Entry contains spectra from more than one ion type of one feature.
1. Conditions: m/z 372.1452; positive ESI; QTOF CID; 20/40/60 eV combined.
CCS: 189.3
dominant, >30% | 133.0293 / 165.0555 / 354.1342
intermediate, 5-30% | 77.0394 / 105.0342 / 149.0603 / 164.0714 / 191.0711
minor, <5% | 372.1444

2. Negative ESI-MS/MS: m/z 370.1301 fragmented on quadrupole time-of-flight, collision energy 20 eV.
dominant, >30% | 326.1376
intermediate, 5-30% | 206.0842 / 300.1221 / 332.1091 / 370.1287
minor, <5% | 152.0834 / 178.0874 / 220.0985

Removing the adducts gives 371.1379 from 372.1452 as [M+H]+; 371.1374 from 370.1301 as [M-H]-.
Molecular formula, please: C20H21NO6
Which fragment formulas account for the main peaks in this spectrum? from the [M-H]- precursor, 326.1376 C19H20NO4-; 300.1221 C17H18NO4-; 220.0985 C12H14NO3-; 152.0834 C9H12O2-
Structure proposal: COc1ccc(CNC(=O)CCc2ccc3c(c2)OCCO3)cc1C(=O)O
